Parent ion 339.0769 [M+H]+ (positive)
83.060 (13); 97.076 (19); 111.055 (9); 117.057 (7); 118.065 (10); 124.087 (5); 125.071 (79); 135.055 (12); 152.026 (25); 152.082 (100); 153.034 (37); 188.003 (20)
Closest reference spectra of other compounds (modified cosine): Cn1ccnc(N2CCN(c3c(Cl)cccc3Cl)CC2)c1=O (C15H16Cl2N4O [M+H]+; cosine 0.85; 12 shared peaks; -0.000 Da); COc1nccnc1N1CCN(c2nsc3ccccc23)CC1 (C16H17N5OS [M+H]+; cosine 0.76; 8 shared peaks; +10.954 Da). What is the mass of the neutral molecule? 338.0701. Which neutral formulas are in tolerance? C15H15ClF4O2 (-0.1 ppm), C15H16Cl2N4O (-1.5 ppm), C13H11F5N2O3 (+1.9 ppm), C16H11ClN6O (+4.0 ppm); 57 CHNOPSFCl formulas within 5 ppm. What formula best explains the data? C15H16Cl2N4O. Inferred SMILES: Cn1ccnc(N2CCN(c3cccc(Cl)c3Cl)CC2)c1=O. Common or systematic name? 3-[4-(2,3-dichlorophenyl)piperazin-1-yl]-1-methyl-1,2-dihydropyrazin-2-one. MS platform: Orbitrap ID-X. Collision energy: NCE 60%.
